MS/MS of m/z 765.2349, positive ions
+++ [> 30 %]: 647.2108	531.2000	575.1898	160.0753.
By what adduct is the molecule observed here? [M+H]+. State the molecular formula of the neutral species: C34H40N2O18. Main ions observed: 647.2108 C30H35N2O14+. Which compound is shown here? Bapta-am. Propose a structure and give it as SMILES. c1(OCCOc2ccccc2N(CC(=O)OCOC(C)=O)CC(=O)OCOC(C)=O)ccccc1N(CC(=O)OCOC(C)=O)CC(=O)OCOC(C)=O. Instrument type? Orbitrap ID-X. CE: NCE 20%.
